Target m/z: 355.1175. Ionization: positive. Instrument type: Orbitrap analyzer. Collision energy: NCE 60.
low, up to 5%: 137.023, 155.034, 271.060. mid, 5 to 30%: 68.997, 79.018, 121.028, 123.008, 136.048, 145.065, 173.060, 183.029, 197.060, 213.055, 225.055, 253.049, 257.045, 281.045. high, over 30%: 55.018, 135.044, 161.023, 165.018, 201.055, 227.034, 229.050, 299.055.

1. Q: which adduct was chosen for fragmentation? [M+H]+
2. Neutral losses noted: C4H8 (butene) to 299.055
3. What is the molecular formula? C20H18O6
4. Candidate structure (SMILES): CC(C)=CCc1c(O)cc(O)c2c(=O)c(-c3ccc(O)cc3O)coc12
5. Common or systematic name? 2,3-Dehydrokievitone
6. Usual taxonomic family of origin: Fabaceae
